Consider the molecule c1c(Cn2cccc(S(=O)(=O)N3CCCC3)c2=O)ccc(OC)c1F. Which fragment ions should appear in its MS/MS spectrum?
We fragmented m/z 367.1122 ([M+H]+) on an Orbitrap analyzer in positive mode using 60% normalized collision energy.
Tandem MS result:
  83.0288;40 (C5H4F+)
  91.0539;42 (C7H7+)
  109.0444;1000 (C7H6F+)
  111.0601;221 (C7H8F+)
  125.0394;72 (C7H6FO+)
  127.0550;59 (C7H8FO+)
  137.0507;174
  139.0550;550 (C8H8FO+)
